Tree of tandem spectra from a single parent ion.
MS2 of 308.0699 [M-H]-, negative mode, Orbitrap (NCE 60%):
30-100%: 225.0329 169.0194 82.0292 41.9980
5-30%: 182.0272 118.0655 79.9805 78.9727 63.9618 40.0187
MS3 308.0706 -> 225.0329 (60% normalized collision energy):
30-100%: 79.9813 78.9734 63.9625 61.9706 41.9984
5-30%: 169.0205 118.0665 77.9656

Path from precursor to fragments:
C13H14N3O4S- -(C4H5NO)-> C9H9N2O3S-
1. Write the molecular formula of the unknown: C13H15N3O4S
2. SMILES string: Cc1cc(C(=O)NCCc2ccc(S(N)(=O)=O)cc2)no1
